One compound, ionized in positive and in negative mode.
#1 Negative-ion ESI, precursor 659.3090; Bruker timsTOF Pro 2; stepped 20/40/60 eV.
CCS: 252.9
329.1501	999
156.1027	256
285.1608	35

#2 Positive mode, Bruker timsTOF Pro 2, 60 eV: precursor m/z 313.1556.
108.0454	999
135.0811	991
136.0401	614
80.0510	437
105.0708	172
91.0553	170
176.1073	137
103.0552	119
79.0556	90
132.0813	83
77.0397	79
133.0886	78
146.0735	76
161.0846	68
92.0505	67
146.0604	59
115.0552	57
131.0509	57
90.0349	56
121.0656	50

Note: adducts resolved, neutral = 330.1581 from 659.3090 as [2M-H]-; 330.1589 from 313.1556 as [M+H-H2O]+.
Formula	C18H22N2O4
Fragments	from the [M+H-H2O]+ precursor, 136.0401 C7H6NO2+, 135.0811 C9H11O+, 108.0454 C6H6NO+, 105.0708 C8H9+, 80.0510 C5H6N+
Smiles	O=C(O)CCC1CCCCN1C(=O)CN1Cc2ccccc2C1=O
